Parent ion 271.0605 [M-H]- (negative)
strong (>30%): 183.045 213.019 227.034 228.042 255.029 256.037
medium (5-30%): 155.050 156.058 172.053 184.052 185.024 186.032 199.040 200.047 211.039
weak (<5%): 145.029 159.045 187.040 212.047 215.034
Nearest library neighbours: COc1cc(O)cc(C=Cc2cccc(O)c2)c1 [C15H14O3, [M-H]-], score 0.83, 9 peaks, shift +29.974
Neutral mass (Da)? 272.0685
Formula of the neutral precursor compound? C15H12O5
What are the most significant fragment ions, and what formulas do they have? 255.029 C14H7O5-; 228.042 C13H8O4-; 227.034 C13H7O4-
Which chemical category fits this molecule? Phenylpropanoids and polyketides / Coumarins and derivatives
Biosynthetic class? Shikimates and Phenylpropanoids; Coumarins
Which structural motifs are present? phenol; methoxy; benzene ring
Connectivity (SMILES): O=c1oc2cc(O)cc(C)c2c2cc(OC)cc(O)c12
What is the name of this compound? Alternariol monomethyl ether
Source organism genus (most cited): Alternaria
Instrument: Orbitrap ID-X
Collision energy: NCE 60
